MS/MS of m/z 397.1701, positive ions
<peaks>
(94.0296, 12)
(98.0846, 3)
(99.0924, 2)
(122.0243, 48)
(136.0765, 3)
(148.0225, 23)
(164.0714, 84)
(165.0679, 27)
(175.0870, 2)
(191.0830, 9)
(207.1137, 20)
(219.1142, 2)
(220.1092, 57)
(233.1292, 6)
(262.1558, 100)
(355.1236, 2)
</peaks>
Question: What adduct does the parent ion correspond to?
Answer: [M+H]+
Question: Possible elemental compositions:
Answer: C12H25ClN8O5 (-2.1 ppm), C21H24N4O2S (+2.1 ppm), C13H23ClF2N8O2 (+7.0 ppm), C16H22ClFN8O (+9.9 ppm); 120 CHNOPSFCl formulas within 10 ppm
Question: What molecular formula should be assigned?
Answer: C21H24N4O2S
Question: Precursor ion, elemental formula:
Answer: C21H25N4O2S+
Question: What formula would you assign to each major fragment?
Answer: 262.1558 C14H20N3O2+; 220.1092 C11H14N3O2+; 207.1137 C11H15N2O2+; 191.0830 C10H11N2O2+; 164.0714 C9H10NO2+; 148.0225 C8H6NS+; 122.0243 C6H4NO2+; 94.0296 C5H4NO+
Question: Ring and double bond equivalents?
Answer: 12
Question: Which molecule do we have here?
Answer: 2-({4-[5-(propan-2-yloxy)pyridine-3-carbonyl]piperazin-1-yl}methyl)-1,3-benzothiazole
Question: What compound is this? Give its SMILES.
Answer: CC(C)Oc1cncc(C(=O)N2CCN(Cc3nc4ccccc4s3)CC2)c1
Question: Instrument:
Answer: Bruker timsTOF Pro 2
Question: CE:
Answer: 40 eV
Question: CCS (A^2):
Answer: 204.2
